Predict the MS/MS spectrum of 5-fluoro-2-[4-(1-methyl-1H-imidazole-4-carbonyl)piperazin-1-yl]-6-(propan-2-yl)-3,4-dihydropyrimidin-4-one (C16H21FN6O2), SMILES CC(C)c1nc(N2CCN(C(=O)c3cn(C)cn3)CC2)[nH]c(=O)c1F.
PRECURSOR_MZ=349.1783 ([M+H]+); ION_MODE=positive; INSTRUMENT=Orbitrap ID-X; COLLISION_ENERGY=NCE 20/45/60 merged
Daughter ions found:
81.044 | 30 "C4H5N2+"; 108.055 | 33 "C5H6N3+"; 109.039 | 611 "C5H5N2O+"
127.050 | 1000; 152.082 | 123 "C7H10N3O+"; 329.172 | 29 "C16H21N6O2+"
349.178 | 906 "C16H22FN6O2+"
